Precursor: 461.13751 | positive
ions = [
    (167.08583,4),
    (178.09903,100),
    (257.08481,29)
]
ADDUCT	[M+H]+
FORMULA	C22H24N2O7S
FRAGMENTS	257.08481 C12H17O4S+, 178.09903 C11H14O2+
GROUPS	amide; imide; sulfone; methoxy; benzene ring
SMILES	CCOc1cc(C(CS(C)(=O)=O)N2C(=O)c3cccc(NC(C)=O)c3C2=O)ccc1OC
NAME	Apremilast
INSTRUMENT	Orbitrap ID-X
COLLISION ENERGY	NCE 20%
